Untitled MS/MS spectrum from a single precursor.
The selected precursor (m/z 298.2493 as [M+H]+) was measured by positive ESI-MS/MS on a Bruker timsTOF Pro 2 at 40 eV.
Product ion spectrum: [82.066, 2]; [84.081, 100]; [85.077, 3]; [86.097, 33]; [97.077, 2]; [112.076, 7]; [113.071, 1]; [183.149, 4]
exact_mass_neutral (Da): 297.2416
Give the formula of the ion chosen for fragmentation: C16H32N3O2+
Product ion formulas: 112.076 C6H10NO+; 86.097 C5H12N+; 84.081 C5H10N+
Fragment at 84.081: C5H10N+
Neutral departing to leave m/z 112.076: C10H22N2O
Predicted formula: C16H31N3O2
Rings/DBs: 3
Which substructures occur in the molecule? amide; alcohol; tertiary amine; piperazine
Propose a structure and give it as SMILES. CN(CC(=O)N1CCN(CC(O)C(C)(C)C)CC1)C1CC1
